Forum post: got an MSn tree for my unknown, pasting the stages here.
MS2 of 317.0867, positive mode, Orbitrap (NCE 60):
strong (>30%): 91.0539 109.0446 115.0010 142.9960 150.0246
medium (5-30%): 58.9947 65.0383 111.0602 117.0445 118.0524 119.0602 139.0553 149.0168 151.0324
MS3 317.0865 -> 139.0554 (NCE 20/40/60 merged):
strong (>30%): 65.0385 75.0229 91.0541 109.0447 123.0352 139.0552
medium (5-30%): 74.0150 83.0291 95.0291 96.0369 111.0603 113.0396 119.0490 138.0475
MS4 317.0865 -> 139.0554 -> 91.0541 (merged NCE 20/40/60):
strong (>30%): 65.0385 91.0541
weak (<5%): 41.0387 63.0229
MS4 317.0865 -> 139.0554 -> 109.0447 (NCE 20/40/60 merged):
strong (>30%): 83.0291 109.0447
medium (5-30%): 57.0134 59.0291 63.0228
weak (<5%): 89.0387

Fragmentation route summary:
C15H14FN4OS+ -(C7H6N4S)-> C8H8FO+ -(CHFO)-> C7H7+
C15H14FN4OS+ -(C7H6N4S)-> C8H8FO+ -(CH2O)-> C7H6F+
- How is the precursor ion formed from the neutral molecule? [M+H]+
- From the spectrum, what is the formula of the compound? C15H13FN4OS
- Compound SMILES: Fc1ccccc1OCCSc1nnnn1-c1ccccc1
